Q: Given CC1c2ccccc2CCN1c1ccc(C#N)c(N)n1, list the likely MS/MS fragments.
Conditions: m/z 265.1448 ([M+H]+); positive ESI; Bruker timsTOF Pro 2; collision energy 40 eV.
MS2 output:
91.0548   67 C7H7+; 103.0546   5 C8H7+; 105.0706   4 C8H9+; 115.0549   9 C9H7+; 116.0626   20 C9H8+; 118.0408   40 C6H4N3+; 120.0562   5 C6H6N3+; 128.0627   3 C10H8+; 129.0704   13 C10H9+; 131.0863   23 C10H11+; 134.0597   4 C6H6N4+; 147.0673   100 C7H7N4+; 159.0671   23 C8H7N4+; 233.0943   4 C15H11N3+; 235.0976   7 C14H11N4+; 236.1061   4 C14H12N4+
Collision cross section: 167.2
